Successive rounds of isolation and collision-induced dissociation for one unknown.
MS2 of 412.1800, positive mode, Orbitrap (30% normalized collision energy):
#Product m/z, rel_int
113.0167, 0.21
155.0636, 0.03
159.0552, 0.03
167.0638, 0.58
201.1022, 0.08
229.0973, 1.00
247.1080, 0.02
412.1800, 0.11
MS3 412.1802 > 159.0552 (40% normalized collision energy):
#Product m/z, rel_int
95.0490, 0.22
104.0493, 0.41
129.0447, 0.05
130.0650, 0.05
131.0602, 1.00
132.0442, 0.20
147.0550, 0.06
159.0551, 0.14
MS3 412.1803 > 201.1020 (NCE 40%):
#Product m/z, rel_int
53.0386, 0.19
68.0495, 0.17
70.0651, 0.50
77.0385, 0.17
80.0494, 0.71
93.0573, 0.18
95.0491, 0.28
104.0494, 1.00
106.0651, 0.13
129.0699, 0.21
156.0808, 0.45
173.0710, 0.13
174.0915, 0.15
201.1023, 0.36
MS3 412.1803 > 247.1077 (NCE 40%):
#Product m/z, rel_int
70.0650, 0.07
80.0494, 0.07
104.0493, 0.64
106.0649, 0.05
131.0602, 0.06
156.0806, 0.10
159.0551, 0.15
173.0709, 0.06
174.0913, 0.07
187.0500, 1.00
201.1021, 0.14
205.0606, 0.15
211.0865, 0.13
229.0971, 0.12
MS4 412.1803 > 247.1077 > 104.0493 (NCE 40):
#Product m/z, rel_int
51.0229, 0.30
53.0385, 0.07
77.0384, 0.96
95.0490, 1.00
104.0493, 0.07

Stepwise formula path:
C21H26N5O2S+ -(C12H19N3OS)-> C9H7N2O+
C21H26N5O2S+ -(C9H13N3OS)-> C12H13N2O+
Q: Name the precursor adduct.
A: [M+H]+
Q: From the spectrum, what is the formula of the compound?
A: C21H25N5O2S
Q: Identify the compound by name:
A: 1-phenyl-4-propoxy-N-[1-(1,3-thiazol-2-yl)piperidin-4-yl]-1H-pyrazole-3-carboxamide
Q: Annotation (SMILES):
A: CCCOc1cn(-c2ccccc2)nc1C(=O)NC1CCN(c2nccs2)CC1
